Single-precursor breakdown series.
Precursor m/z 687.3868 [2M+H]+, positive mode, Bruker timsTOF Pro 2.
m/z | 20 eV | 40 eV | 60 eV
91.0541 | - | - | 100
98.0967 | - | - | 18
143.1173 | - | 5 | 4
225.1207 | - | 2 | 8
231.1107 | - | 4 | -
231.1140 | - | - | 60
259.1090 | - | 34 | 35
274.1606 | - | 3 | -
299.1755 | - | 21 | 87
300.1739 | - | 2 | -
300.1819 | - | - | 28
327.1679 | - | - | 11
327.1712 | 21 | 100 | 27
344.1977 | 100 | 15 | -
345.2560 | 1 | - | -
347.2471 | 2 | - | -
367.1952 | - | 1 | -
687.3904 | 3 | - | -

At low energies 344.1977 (C19H26N3O3+) dominates the spectrum; 91.0541 (C7H7+) does so at high energies.
Formula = C19H25N3O3
Smiles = NC(=O)CN(C(=O)C1CC(=O)N(Cc2ccccc2)C1)C1CCCC1
